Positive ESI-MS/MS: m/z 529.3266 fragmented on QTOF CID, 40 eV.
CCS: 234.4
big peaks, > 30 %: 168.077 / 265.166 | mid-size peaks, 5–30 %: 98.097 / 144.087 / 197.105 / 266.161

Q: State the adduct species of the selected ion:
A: [2M+H]+
Q: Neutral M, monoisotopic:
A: 264.1586
Q: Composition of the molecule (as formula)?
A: C13H20N4O2
Q: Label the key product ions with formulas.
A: 265.166 C13H21N4O2+; 197.105 C8H13N4O2+; 168.077 C7H10N3O2+; 98.097 C6H12N+
Q: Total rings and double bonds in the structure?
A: 6
Q: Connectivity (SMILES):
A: C1CC(C)=CCN1C(=O)Nc1cnn(CCOC)c1
Q: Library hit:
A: N-[1-(2-methoxyethyl)-1H-pyrazol-4-yl]-4-methyl-1,2,3,6-tetrahydropyridine-1-carboxamide
